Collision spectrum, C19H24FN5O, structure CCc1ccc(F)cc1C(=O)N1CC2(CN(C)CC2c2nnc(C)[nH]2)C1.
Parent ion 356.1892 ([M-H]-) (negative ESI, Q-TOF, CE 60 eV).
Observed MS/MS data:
+++ [above 30% of base peak]:
95.0303 [C6H4F-]	108.0567 [C5H6N3-]	134.0720 [C7H8N3-]	161.0822 [C8H9N4-]
++ [5-30%]:
96.0564 [C4H6N3-]	120.0568 [C6H6N3-]	122.0599 [C7H8NO-]	132.0565 [C7H6N3-]	146.0718 [C8H8N3-]	177.1139 [C9H13N4-]
+ [below 5%]:
136.0884 [C7H10N3-]
Collision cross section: 187.1
